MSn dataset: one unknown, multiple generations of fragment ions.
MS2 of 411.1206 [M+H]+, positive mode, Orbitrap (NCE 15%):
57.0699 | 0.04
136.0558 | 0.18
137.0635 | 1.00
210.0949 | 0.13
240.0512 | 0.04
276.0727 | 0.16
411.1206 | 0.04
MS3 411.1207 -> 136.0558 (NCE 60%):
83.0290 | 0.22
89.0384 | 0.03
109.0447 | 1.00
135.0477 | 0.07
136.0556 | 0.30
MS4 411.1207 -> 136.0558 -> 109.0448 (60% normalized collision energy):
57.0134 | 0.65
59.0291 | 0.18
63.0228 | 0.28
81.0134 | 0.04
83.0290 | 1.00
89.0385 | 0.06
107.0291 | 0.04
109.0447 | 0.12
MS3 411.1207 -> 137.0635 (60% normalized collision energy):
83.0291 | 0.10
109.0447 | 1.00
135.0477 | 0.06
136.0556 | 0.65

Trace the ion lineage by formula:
C19H24FN2O3S2+ -(C11H17NO3S2)-> C8H7FN+ -(CHN)-> C7H6F+
Formula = C19H23FN2O3S2
Smiles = CC(C)(C)C(=O)NCCc1ccc(S(=O)(=O)N2CCc3cc(F)ccc32)s1
